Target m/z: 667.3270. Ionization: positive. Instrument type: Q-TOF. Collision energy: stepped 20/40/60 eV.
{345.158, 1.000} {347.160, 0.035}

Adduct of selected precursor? [2M+Na]+. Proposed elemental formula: C20H22N2O2. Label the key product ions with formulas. 345.158 C20H22N2NaO2+.
